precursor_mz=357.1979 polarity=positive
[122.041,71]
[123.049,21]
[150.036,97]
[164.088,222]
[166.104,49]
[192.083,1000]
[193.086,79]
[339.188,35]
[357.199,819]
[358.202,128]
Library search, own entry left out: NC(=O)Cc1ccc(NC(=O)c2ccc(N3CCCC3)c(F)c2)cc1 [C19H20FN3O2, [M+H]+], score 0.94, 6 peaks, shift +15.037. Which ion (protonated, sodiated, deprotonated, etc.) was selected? [M+H]+. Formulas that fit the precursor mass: C12H28N4O8 (-0.3 ppm), C18H26F2N2O3 (-1.5 ppm), C21H25FN2O2 (+1.7 ppm), C16H25F5N2O (+5.4 ppm), C9H22F6N8 (+9.7 ppm); 51 CHNOPSFCl formulas within 10 ppm. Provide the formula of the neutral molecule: C21H25FN2O2. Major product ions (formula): 192.083 C11H11FNO+, 166.104 C10H13FN+, 164.088 C10H11FN+, 150.036 C8H5FNO+, 122.041 C7H5FN+. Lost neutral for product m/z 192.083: C10H15NO. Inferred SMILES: OCCCCc1ccc(NC(=O)c2ccc(N3CCCC3)c(F)c2)cc1. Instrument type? Bruker timsTOF Pro 2. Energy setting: 20/40/60 eV combined. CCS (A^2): 194.4.
